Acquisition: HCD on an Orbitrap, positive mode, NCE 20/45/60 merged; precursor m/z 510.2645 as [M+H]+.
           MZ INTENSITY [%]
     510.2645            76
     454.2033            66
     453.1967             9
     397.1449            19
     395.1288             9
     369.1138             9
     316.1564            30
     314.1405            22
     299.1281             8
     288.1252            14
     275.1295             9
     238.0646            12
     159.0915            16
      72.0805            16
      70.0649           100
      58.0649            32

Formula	C26H35N7O2S
Fragments	454.2033 C22H28N7O2S+, 316.1564 C19H18N5+, 314.1405 C19H16N5+, 70.0649 C4H8N+, 58.0649 C3H8N+
Class	Organoheterocyclic compounds > Diazinanes > Piperazines
Smiles	Cc1cnc(Nc2ccc(N3CCN(C)CC3)cc2)nc1Nc1cccc(S(=O)(=O)NC(C)(C)C)c1
